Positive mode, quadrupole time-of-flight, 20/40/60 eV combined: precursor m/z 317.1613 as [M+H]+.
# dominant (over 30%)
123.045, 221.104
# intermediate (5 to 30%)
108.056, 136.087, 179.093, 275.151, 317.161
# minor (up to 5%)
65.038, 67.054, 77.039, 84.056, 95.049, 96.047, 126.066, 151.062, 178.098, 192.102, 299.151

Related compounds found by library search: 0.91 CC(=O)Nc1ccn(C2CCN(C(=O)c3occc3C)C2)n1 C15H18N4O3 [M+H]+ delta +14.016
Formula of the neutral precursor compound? C16H20N4O3
Peak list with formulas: 275.151 C14H19N4O2+, 221.104 C10H13N4O2+, 179.093 C8H11N4O+, 136.087 C7H10N3+, 123.045 C7H7O2+
In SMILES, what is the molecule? CC(=O)Nc1ccn(C2CCN(C(=O)c3oc(C)cc3C)C2)n1
